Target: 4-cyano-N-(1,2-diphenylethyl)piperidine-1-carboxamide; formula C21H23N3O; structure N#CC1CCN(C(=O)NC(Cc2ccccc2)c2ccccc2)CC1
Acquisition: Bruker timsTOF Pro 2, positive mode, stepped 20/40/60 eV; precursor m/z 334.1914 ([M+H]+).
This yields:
77.039   10; 94.065   5; 103.055   47; 111.092   9; 137.072   22; 141.070   4; 153.070   5; 154.098   16; 165.071   33; 166.078   47; 178.078   5; 179.086   11; 181.102   100; 334.192   24
CCS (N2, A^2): 180.7
